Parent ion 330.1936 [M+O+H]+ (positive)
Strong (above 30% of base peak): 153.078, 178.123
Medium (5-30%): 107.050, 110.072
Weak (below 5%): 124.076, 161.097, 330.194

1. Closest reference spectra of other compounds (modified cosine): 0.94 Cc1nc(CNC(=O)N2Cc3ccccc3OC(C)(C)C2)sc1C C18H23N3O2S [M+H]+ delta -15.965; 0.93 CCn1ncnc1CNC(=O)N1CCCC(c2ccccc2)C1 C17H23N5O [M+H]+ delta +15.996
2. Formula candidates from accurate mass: C14H24FN5O2 (0.0 ppm), C16H28ClN3O (-2.2 ppm), C17H23N5O (+3.7 ppm), C12H23F4N5 (+7.8 ppm), C16H27NO5 (+7.9 ppm); 15 CHNOPSFCl formulas within 10 ppm
3. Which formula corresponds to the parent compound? C17H23N5O
4. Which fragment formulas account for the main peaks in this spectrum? 153.078 C6H9N4O+; 110.072 C5H8N3+
5. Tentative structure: CN1CCN(C(C(=O)Nc2cnn(C)c2)c2ccccc2)CC1
6. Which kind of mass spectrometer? Bruker timsTOF Pro 2
7. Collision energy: 20 eV
8. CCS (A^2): 179.5
